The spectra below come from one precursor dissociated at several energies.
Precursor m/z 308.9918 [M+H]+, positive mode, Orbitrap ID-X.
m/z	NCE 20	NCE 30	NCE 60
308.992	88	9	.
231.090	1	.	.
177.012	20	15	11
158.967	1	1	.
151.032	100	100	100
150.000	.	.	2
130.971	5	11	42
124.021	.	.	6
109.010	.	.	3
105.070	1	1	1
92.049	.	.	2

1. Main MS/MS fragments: 177.012 C8H5N2OS+, 151.032 C7H7N2S+, 130.971 C5H4ClS+
2. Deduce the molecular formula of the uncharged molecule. C13H9ClN2OS2
3. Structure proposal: O=C(Cc1ccc(Cl)s1)Nc1nc2ccccc2s1
